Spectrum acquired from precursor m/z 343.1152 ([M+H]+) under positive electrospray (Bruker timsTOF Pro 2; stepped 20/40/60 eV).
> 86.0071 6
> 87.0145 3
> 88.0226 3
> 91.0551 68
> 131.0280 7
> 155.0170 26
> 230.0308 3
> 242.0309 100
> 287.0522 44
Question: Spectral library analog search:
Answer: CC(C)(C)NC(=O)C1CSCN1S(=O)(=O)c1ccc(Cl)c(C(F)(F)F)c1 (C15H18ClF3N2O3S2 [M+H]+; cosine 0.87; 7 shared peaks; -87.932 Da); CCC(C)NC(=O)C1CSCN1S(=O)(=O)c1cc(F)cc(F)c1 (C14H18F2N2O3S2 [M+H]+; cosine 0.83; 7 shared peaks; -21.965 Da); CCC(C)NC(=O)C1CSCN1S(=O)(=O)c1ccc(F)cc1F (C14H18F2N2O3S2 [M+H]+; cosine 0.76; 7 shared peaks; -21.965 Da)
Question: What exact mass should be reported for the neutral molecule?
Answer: 342.1072
Question: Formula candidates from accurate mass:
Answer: C15H22N2O3S2 (+2.2 ppm), C10H23ClN6OS2 (+4.7 ppm), C7H18F4N6O3S (-5.3 ppm), C12H20F2N2O5S (+5.3 ppm), C15H17ClF2N4O (+5.9 ppm); 85 CHNOPSFCl formulas within 10 ppm
Question: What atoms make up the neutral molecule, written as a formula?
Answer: C15H22N2O3S2
Question: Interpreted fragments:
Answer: 287.0522 C11H15N2O3S2+, 242.0309 C10H12NO2S2+, 91.0551 C7H7+
Question: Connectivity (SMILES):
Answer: C1(C(=O)NC(C)(C)C)CSCN1S(=O)(=O)c1cccc(C)c1
